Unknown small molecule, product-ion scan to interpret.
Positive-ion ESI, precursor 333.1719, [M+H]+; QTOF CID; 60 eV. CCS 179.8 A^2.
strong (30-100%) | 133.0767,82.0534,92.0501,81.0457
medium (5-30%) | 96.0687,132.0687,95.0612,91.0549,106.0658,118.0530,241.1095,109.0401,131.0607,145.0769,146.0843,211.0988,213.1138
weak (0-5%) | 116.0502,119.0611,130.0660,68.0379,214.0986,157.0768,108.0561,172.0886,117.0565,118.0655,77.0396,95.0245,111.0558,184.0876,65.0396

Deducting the [M+H]+ adduct from the precursor gives 333.1719 - 1.0073 = 332.1646 Da.
A 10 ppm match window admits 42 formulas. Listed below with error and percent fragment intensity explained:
C17H21FN4O2 -0.7 ppm, 98%
C20H20N4O +2.7 ppm, 98%
C10H18F2N10O +3.9 ppm, 97%
C13H17FN10 +7.4 ppm, 94%
C17H24N4OS -7.4 ppm, 98%
Parsimony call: C20H20N4O (+2.7 ppm, RDBE 13) beats C17H21FN4O2, which covers the fragments equally but needs more heteroatom kinds.
Which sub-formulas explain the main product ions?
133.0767 C8H9N2+, loss of C12H12N2O
132.0687 C8H8N2+, loss of C12H13N2O
106.0658 C7H8N+, loss of C13H13N3O
92.0501 C6H6N+, loss of C14H15N3O
91.0549 C7H7+, loss of C13H14N4O; benzyl/tropylium
82.0534 C4H6N2+, loss of C16H15N2O
81.0457 C4H5N2+, loss of C16H16N2O
Which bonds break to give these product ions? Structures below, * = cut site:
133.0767 *N1CCN(*)c2ccccc21
132.0687 *N1CCN(*)c2ccccc21
106.0658 *N(*)Cc1ccccc1
91.0549 *Cc1ccccc1
The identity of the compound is Cn1cncc1C(=O)N1CCN(Cc2ccccc2)c2ccccc21, formula C20H20N4O.
